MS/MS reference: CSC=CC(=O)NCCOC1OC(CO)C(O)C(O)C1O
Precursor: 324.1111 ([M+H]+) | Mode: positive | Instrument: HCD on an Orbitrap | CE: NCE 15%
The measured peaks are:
intense, >30%: 162.0582 [C6H12NO2S+] | moderate, 5-30%: 101.0054 [C4H5OS+]	145.0317 [C6H9O2S+] | faint, <5%: 44.0494 [C2H6N+]
